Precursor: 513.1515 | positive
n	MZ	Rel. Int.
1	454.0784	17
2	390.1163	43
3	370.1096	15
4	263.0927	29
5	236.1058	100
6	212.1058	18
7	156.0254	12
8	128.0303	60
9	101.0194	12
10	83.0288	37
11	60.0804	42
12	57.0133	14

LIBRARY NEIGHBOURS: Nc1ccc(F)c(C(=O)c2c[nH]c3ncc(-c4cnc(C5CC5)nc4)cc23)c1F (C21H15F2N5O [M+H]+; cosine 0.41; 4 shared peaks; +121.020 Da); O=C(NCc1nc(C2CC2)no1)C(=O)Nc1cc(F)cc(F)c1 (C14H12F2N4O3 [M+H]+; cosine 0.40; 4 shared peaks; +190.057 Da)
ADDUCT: [M+H]+
FORMULA: C24H22F2N6O3S
FRAGMENTS: 454.0784 C21H14F2N5O3S+, 390.1163 C21H14F2N5O+, 263.0927 C15H11N4O+, 128.0303 C6H4F2N+, 60.0804 C3H10N+
SMILES: CCN(C)S(=O)(=O)Nc1ccc(F)c(C(=O)c2c[nH]c3ncc(-c4cnc(C5CC5)nc4)cc23)c1F
INSTRUMENT: Orbitrap ID-X, MSn scans merged into one pseudo-MS2
COLLISION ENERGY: stepped or merged NCE 20/30/40/60
